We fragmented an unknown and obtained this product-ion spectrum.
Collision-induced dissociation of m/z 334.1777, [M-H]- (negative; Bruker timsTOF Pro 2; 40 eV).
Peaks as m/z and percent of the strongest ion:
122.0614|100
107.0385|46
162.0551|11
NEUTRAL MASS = 335.1845
FORMULA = C17H25N3O4
RDBE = 7
GROUPS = amide, methoxy, tertiary amine, benzene ring, morpholine
SMILES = COc1cccc(NC(=O)C(C)N(C)CC(=O)N2CCOCC2)c1
